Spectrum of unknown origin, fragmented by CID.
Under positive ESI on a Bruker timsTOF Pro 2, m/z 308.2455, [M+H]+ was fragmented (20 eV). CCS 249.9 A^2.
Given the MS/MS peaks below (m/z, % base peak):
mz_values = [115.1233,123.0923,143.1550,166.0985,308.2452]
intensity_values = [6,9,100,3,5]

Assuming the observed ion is [M+H]+, M is 308.2455 - 1.0073 = 307.2382 Da.
There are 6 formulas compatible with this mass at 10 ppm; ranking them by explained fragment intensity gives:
C16H29N5O +3.3 ppm, 100%
C13H30FN5O2 -0.4 ppm, 90%
C14H34N3O2P -2.1 ppm, 90%
C15H34ClN3O -2.7 ppm, 90%
Formula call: C16H29N5O | +3.3 ppm | RDBE 5
Given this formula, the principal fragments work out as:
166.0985 C8H12N3O+, loss of C8H18N2
143.1550 C8H19N2+, loss of C8H11N3O
123.0923 C7H11N2+, loss of C9H19N3O
115.1233 C6H15N2+, loss of C10H15N3O
So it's CCN(CC)C1CCN(C(=O)NCc2ccn(C(C)C)n2)C1, which fits C16H29N5O.
